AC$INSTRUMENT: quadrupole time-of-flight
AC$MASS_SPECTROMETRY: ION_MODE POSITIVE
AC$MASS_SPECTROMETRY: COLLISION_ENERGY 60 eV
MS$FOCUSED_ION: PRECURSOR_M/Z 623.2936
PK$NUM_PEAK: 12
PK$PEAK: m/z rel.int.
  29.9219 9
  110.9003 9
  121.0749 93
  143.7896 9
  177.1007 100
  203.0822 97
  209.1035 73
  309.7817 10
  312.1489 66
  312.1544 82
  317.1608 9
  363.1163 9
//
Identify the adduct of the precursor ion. [2M+H]+
Elemental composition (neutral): C15H19F2N3O2
Tentative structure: CN1C(=O)CC(C(=O)NCCC(C)(F)F)C1c1cccnc1
